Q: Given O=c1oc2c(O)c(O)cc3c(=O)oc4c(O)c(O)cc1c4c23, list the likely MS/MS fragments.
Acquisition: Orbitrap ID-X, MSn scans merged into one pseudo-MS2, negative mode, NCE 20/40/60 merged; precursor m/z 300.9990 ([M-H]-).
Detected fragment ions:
117.0343   50
145.0292   213
173.0240   157
185.0239   112
201.0187   110
283.9950   95
299.9899   58
300.9975   1000
